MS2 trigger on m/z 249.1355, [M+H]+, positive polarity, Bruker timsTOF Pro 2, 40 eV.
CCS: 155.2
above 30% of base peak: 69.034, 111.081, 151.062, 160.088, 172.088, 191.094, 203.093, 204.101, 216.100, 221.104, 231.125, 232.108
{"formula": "C12H16N4O2", "smiles": "NC(=O)c1ccc(N2CCCC3OCCC32)nn1"}
